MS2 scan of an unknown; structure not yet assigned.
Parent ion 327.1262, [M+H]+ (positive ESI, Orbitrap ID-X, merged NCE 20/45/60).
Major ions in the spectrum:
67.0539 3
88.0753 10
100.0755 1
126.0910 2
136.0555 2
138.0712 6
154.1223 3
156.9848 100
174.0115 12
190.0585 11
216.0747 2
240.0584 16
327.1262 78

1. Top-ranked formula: C16H20ClFN2O2
2. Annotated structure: O=C(NCC1(N2CCOCC2)CCC1)c1c(F)cccc1Cl
